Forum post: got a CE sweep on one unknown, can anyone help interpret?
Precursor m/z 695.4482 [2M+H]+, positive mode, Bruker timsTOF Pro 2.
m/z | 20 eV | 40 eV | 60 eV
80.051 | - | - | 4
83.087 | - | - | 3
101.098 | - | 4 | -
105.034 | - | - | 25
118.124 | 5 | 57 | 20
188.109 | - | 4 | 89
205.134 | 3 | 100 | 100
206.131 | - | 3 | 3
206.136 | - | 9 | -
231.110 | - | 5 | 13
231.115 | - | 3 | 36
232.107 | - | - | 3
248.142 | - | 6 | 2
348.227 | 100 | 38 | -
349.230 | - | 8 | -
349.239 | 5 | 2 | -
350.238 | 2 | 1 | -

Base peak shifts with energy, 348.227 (C19H30N3O3+) first, then 205.134 (C12H17N2O+) at the top of the ramp.
Question: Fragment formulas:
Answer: 348.227 C19H30N3O3+, 205.134 C12H17N2O+, 188.109 C12H14NO+, 118.124 C6H16NO+, 105.034 C7H5O+
Question: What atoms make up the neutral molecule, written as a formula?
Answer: C19H29N3O3
Question: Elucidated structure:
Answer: CC(C)C(C)(CO)NC(=O)NC1CCN(C(=O)c2ccccc2)CC1
